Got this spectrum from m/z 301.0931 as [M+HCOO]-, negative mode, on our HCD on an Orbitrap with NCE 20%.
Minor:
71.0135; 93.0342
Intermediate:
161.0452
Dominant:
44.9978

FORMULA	C12H16O6
SMILES	c1ccccc1OC1OC(CO)C(O)C(O)C1O
NAME	Phenyl beta-D-glucopyranoside
